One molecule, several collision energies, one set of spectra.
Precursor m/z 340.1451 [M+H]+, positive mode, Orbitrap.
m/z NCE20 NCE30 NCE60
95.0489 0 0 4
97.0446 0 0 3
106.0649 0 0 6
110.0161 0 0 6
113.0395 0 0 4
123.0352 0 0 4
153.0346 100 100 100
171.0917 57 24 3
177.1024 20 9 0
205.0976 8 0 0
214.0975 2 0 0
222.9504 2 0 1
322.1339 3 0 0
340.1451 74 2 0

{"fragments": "171.0917 C11H11N2+, 153.0346 C8H6FO2+", "formula": "C19H18FN3O2", "smiles": "N(CCc1ccn(-c2ccccc2)n1)C(=O)c1ccc(OC)cc1F"}
